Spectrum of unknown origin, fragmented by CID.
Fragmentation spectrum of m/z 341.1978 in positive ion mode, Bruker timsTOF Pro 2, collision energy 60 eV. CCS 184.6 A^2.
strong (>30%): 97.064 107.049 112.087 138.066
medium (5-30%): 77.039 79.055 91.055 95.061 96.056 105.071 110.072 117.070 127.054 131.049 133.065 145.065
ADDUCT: [M+H]+
NEUTRAL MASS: 340.1899
PRECURSOR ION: C19H25N4O2+
FRAGMENTS: 138.066 C6H8N3O+; 112.087 C5H10N3+; 107.049 C7H7O+
DIAGNOSTIC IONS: 91.055 = benzyl/tropylium; 77.039 = phenyl
FORMULA: C19H24N4O2
RDBE: 10
GROUPS: urea, benzene ring, pyrazole
SMILES: Cc1cc(NC(=O)NC2CC3(CCCC3)Oc3ccccc32)n(C)n1
NAME: 1-{3,4-dihydrospiro[1-benzopyran-2,1'-cyclopentan]-4-yl}-3-(1,3-dimethyl-1H-pyrazol-5-yl)urea
